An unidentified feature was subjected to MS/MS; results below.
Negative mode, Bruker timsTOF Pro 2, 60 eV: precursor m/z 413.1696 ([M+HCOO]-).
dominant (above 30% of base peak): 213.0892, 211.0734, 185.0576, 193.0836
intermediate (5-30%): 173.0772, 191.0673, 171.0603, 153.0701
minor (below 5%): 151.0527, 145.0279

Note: [M+HCOO]- assumed; M = 413.1696 - 44.9982 = 368.1714 Da.
Against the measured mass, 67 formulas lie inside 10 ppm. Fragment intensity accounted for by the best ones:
C19H23F3N2O2 +0.6 ppm, 100%
C14H21FN8O3 -1.8 ppm, 100%
C22H25FN2S -2.3 ppm, 100%
C19H26F2N2OS -5.4 ppm, 100%
Peak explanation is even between C19H23F3N2O2 and C14H21FN8O3. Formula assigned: C19H23F3N2O2 (+0.6 ppm, RDBE 8).
Given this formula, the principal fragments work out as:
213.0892 C12H12F3-, loss of C8H12N2O4
211.0734 C12H10F3-, loss of C8H14N2O4
193.0836 C12H11F2-, loss of C8H13FN2O4
191.0673 C12H9F2-, loss of C8H15FN2O4
185.0576 C10H8F3-, loss of C10H16N2O4
173.0772 C12H10F-, loss of C8H14F2N2O4
171.0603 C12H8F-, loss of C8H16F2N2O4
Putative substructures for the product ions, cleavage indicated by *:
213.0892 *C1(c2cccc(C(F)(F)F)c2)CCCC1
211.0734 *C1(c2cccc(C(F)(F)F)c2)CCCC1
Everything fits N-[2-(cyclopropylformamido)ethyl]-1-[3-(trifluoromethyl)phenyl]cyclopentane-1-carboxamide, C19H23F3N2O2, SMILES O=C(NCCNC(=O)C1(c2cccc(C(F)(F)F)c2)CCCC1)C1CC1.
